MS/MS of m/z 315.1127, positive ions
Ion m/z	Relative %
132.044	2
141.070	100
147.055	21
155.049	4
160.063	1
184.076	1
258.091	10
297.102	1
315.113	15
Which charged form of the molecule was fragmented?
[M+H]+
Formulas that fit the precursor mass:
C20H14N2O2 (-0.3 ppm), C12H16ClFN6O (-1.2 ppm), C15H15ClN6 (+2.4 ppm); 28 CHNOPSFCl formulas within 5 ppm
Candidate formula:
C20H14N2O2
Major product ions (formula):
155.049 C11H7O+, 147.055 C8H7N2O+, 141.070 C11H9+
RDBE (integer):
15
In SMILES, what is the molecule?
O=C(Cn1cnc2ccccc2c1=O)c1ccc2ccccc2c1
Instrument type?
Orbitrap ID-X
Collision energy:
45% (normalized)
